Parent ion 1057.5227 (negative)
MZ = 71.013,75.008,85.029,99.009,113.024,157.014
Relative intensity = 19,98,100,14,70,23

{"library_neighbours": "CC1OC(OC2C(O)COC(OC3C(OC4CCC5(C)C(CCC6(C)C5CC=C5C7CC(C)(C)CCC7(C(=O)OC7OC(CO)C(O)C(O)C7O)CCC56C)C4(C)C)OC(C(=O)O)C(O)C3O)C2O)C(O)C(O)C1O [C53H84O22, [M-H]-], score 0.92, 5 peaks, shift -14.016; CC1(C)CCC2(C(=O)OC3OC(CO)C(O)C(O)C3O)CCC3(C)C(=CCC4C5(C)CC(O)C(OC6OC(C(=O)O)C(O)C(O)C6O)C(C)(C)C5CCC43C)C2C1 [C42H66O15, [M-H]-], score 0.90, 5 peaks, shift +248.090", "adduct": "[M-H]-", "neutral_mass": "1058.5298", "formula": "C52H82O22", "precursor_ion": "C52H81O22-", "rdbe": "12", "class": "Lipids and lipid-like molecules > Prenol lipids > Terpene glycosides", "smiles": "CC1OC(OC2C(OC(=O)C34CCC(C)(C)CC3C3=CCC5C6(C)CCC(OC7OC(C(=O)O)C(O)C(O)C7O)C(C)(C)C6CCC5(C)C3(C)CC4O)OC(CO)C2O)C(O)C(O)C1OC1OCC(O)C(O)C1O", "instrument": "Orbitrap ID-X", "collision_energy": "merged NCE 20/45/60"}
